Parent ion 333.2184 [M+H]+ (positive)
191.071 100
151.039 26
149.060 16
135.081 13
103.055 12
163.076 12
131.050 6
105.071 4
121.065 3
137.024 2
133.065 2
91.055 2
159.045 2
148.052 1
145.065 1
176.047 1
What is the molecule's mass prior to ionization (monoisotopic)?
332.2100
Formulas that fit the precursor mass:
C17H33O4P (-1.6 ppm), C19H28N2O3 (+3.4 ppm), C14H26F2N6O (-7.5 ppm), C16H29F5O (-8.2 ppm), C24H28O (-8.7 ppm); 19 CHNOPSFCl formulas within 10 ppm
So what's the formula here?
C19H28N2O3
Ion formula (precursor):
C19H29N2O3+
Determine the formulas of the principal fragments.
191.071 C11H11O3+, 151.039 C8H7O3+, 149.060 C9H9O2+, 135.081 C9H11O+, 103.055 C8H7+
Suggested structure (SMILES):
COc1cc(OC2CC2)ccc1C(=O)N(C)C1CCN(C(C)C)C1
Which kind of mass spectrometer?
Bruker timsTOF Pro 2
Which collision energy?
40 eV
Collision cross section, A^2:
186.7
